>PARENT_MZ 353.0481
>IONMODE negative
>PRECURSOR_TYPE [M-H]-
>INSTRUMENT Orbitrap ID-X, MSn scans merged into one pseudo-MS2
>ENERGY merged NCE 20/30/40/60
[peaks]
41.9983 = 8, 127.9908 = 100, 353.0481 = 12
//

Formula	C14H15ClN4O3S
Fragments	41.9983 CNO-
Smiles	CC1CCn2ncc(C(=O)NS(=O)(=O)c3ccc(Cl)cn3)c2C1
